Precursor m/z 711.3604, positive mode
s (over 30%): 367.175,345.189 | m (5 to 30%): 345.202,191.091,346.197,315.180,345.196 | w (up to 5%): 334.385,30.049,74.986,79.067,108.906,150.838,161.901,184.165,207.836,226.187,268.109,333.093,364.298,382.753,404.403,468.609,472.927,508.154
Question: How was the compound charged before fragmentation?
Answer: [2M+Na]+
Question: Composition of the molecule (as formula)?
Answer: C18H24N4O3
Question: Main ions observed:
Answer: 367.175 C18H24N4NaO3+
Question: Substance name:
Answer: rac-(2R,3R)-N-methyl-2-(propan-2-yl)-N-{[3-(pyridin-3-yl)-1,2,4-oxadiazol-5-yl]methyl}oxane-3-carboxamide
Question: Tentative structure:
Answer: CC(C)C1OCCCC1C(=O)N(C)Cc1nc(-c2cccnc2)no1
Question: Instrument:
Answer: Bruker timsTOF Pro 2
Question: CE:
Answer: 20/40/60 eV combined
Question: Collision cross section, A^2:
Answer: 243.9
